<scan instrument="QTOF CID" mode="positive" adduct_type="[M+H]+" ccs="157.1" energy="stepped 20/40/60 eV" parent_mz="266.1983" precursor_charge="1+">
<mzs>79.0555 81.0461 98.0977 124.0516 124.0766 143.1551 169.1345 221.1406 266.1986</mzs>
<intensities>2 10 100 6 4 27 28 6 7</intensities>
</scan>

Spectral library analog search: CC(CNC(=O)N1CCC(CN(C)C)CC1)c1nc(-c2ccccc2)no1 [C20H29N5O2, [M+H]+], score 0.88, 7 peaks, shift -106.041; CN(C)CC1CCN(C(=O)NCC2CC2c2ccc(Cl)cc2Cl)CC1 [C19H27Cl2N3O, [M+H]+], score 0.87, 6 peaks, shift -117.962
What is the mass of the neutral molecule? 265.1903
Formula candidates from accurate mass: C13H23N5O (+2.9 ppm), C11H28N3O2P (-3.4 ppm), C12H28ClN3O (-4.0 ppm), C12H27NO5 (+7.9 ppm); 6 CHNOPSFCl formulas within 10 ppm
Proposed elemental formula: C13H23N5O
Formula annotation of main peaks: 169.1345 C9H17N2O+; 143.1551 C8H19N2+; 98.0977 C6H12N+
Best-matching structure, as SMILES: CN(C)CC1CCN(C(=O)NCc2cc[nH]n2)CC1
